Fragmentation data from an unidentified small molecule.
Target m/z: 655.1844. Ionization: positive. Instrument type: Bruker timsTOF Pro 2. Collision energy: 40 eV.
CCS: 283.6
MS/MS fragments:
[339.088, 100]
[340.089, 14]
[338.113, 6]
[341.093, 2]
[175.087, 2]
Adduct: [2M+Na]+
Formula: C15H13FN4O3
Smiles: Cc1ccc(NC(=O)Cn2c(=O)c(C#N)cn(C)c2=O)c(F)c1
Name: 2-(5-cyano-3-methyl-2,6-dioxo-1,2,3,6-tetrahydropyrimidin-1-yl)-N-(2-fluoro-4-methylphenyl)acetamide
